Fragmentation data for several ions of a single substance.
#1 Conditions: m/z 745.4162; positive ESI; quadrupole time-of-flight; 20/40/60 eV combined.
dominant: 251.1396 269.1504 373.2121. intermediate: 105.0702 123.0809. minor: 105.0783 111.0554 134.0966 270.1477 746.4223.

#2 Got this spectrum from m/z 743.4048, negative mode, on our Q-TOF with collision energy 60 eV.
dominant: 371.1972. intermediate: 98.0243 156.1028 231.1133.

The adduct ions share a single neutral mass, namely 372.2045 from 745.4162 as [2M+H]+, 372.2060 from 743.4048 as [2M-H]-.
Q: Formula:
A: C21H28N2O4
Q: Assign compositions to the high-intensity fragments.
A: from the [2M-H]- precursor, 371.1972 C21H27N2O4-, 231.1133 C13H15N2O2-, 156.1028 C8H14NO2-, 98.0243 C4H4NO2-
Q: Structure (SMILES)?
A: CC(c1ccccc1)N1CC(C(=O)NC2CCCCCC2C(=O)O)CC1=O
Q: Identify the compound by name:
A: 2-[5-oxo-1-(1-phenylethyl)pyrrolidine-3-amido]cycloheptane-1-carboxylic acid
